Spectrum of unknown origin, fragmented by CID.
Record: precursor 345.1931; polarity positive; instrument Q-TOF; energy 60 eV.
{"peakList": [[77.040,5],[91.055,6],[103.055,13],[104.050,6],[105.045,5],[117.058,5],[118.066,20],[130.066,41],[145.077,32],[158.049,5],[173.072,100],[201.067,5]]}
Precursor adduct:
[M+H]+
Elemental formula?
C18H24N4O3
Please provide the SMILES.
Cc1c[nH]c(=O)n1-c1cccc(C(=O)N2CCN(CC(C)O)CC2)c1
